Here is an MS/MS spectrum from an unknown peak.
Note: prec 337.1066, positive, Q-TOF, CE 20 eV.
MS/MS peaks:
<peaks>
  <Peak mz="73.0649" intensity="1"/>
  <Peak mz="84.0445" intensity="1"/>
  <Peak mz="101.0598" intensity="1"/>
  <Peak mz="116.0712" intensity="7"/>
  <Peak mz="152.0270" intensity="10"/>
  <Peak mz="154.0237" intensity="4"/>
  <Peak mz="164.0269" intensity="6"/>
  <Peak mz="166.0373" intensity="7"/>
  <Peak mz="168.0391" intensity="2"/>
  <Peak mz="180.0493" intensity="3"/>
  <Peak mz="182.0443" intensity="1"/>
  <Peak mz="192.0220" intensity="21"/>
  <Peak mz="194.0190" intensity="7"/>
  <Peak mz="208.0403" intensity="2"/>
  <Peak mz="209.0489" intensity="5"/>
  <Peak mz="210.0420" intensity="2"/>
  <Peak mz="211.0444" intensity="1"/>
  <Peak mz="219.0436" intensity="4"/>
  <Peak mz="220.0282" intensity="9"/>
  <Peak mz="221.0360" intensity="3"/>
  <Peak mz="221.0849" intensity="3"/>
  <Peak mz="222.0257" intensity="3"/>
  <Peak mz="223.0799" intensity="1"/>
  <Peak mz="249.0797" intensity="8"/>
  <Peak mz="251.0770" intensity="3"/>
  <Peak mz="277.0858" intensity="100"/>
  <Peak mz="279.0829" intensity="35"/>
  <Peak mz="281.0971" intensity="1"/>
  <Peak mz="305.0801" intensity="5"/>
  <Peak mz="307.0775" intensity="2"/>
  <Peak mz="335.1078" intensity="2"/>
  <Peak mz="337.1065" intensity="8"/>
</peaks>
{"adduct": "[M+H]+", "formula": "C15H17ClN4O3", "smiles": "COC(=O)C(C)(C)NC(=O)c1nnn(-c2cccc(Cl)c2)c1C", "name": "methyl 2-{[1-(3-chlorophenyl)-5-methyl-1H-1,2,3-triazol-4-yl]formamido}-2-methylpropanoate"}
